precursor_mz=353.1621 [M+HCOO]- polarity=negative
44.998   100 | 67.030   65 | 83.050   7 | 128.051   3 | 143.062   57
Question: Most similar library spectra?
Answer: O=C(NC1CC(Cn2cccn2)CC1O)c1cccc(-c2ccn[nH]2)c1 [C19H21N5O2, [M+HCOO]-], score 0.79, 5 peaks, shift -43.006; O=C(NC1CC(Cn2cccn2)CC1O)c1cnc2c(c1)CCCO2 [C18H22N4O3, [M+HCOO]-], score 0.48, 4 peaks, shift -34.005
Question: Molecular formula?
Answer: C18H20N4O
Question: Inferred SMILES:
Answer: OC1CC(Cn2cccn2)CC1Nc1ccnc2ccccc12
Question: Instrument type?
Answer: Orbitrap ID-X
Question: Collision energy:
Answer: 60% (normalized)
